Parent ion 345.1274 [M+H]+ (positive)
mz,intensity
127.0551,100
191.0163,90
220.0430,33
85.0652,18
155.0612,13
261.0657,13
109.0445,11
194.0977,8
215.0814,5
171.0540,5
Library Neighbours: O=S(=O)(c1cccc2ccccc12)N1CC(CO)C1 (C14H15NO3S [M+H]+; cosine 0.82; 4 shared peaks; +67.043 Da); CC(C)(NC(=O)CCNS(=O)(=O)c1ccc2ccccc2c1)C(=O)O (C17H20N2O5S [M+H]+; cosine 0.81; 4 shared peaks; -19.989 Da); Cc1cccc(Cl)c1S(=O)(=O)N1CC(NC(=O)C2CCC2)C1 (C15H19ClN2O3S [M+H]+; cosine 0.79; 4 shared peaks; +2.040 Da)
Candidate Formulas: C18H20N2O3S (+1.9 ppm), C20H18F2O3 (-6.6 ppm), C12H25ClN2O5S (+8.3 ppm), C15H16N6O4 (-9.2 ppm); 81 CHNOPSFCl formulas within 10 ppm
Formula: C18H20N2O3S
Fragments: 220.0430 C11H10NO2S+; 191.0163 C10H7O2S+; 127.0551 C10H7+
Rdbe: 10
Smiles: N#CCCN(C1CCOCC1)S(=O)(=O)c1ccc2ccccc2c1
Instrument: Bruker timsTOF Pro 2
Collision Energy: stepped 20/40/60 eV
Ccs: 187.0
